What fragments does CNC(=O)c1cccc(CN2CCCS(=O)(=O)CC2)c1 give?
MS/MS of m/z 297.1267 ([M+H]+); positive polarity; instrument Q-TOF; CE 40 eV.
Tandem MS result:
[119.050,1.00] [C8H7O+]|[148.076,0.96] [C9H10NO+]|[91.055,0.40] [C7H7+]|[120.081,0.26] [C8H10N+]|[191.114,0.06]|[93.070,0.06] [C7H9+]|[220.145,0.05]|[148.115,0.04]|[118.065,0.04] [C8H8N+]|[146.063,0.04] [C6H12NOS+]|[94.065,0.03] [C6H8N+]|[118.042,0.03] [C8H6O+]|[175.086,0.02] [C10H11N2O+]
